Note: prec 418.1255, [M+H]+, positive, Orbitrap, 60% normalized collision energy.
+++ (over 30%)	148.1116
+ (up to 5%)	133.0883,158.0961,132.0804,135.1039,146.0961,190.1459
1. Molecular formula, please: C20H23N3O3S2
2. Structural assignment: Cc1ccc(N2CCN(S(=O)(=O)c3cc(-c4cc(C)no4)cs3)CC2)c(C)c1
3. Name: 1-(2,4-DIMETHYLPHENYL)-4-{[4-(3-METHYL-1,2-OXAZOL-5-YL)THIOPHEN-2-YL]SULFONYL}PIPERAZINE
